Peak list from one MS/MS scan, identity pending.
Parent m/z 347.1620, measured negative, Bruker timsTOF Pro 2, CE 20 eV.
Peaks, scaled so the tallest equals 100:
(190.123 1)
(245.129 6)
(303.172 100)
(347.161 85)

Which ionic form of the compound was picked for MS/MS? [M-H]-. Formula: C18H24N2O5. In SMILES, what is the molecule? O=C(O)CC1COCCN1C(=O)c1ccnc(OC2CCCCC2)c1.
